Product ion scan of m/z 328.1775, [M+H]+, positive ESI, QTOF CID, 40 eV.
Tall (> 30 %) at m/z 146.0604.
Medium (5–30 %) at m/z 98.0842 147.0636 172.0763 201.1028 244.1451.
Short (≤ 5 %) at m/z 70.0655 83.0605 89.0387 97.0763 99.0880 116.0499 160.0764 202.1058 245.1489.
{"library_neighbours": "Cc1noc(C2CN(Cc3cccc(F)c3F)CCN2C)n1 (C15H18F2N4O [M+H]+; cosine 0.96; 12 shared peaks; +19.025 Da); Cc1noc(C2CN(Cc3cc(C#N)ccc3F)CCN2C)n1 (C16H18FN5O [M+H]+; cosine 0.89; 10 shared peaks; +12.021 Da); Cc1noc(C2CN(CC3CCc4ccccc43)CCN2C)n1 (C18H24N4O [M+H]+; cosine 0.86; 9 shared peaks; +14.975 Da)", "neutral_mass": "327.1695", "formula": "C17H21N5O2", "precursor_ion": "C17H22N5O2+", "fragments": "244.1451 C14H18N3O+, 201.1028 C12H13N2O+, 172.0763 C11H10NO+, 160.0764 C10H10NO+, 146.0604 C9H8NO+, 98.0842 C5H10N2+, 70.0655 C4H8N+", "rdbe": "10", "smiles": "COc1cc(CN2CCN(C)C(c3nc(C)no3)C2)ccc1C#N"}
